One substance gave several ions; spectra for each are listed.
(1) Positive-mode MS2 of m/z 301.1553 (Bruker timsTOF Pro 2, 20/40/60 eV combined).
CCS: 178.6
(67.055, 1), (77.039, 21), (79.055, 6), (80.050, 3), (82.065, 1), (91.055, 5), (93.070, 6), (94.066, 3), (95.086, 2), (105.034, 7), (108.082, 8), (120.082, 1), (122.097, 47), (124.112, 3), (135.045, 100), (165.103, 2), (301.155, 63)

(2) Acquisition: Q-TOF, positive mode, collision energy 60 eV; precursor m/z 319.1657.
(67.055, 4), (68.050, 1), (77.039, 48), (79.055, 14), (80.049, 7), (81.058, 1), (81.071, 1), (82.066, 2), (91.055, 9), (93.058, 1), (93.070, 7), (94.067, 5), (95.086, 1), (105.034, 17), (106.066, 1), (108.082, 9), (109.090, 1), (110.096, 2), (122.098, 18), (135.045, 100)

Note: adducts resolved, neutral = 318.1586 from 301.1553 as [M+H-H2O]+, 318.1584 from 319.1657 as [M+H]+.
FORMULA	C17H22N2O4
FRAGMENTS	from the [M+H]+ precursor, 135.045 C8H7O2+; 122.098 C8H12N+; 105.034 C7H5O+; 79.055 C6H7+; 77.039 C6H5+
SMILES	O=C(CN1CCC(O)(C2CC2)C1)NCc1ccc2c(c1)OCO2
